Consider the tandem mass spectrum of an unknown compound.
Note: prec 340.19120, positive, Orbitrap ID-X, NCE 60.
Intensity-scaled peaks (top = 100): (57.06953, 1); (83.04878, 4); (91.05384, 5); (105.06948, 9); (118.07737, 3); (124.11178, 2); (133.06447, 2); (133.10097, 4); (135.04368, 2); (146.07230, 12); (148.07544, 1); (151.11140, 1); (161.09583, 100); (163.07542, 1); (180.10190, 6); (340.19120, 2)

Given [M+H]+, one obtains M = 340.19120 - 1.0073 = 339.1839 Da.
Note: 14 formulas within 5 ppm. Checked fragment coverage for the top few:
C21H25NO3 +1.4 ppm, 100%
C18H26FNO4 -2.0 ppm, 100%
C16H26ClN5O +3.9 ppm, 100%
Result: C21H25NO3 (+1.4 ppm, RDBE 10). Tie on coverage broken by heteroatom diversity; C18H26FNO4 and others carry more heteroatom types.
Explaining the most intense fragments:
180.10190 C10H14NO2+, loss of C11H12O
161.09583 C11H13O+, loss of C10H13NO2
146.07230 C10H10O+, loss of C11H16NO2
133.10097 C10H13+, loss of C11H13NO3
118.07737 C9H10+, loss of C12H16NO3
105.06948 C8H9+, loss of C13H17NO3
91.05384 C7H7+, loss of C14H19NO3; benzyl/tropylium
Bond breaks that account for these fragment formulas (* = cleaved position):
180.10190 *Nc1cc2c(cc1CCC)OCO2
161.09583 *C(=O)c1ccc(C(C)(C)C)cc1
133.10097 *c1ccc(C(C)(C)C)cc1
Best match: CCCc1cc2c(cc1NC(=O)c1ccc(C(C)(C)C)cc1)OCO2 [C21H25NO3]
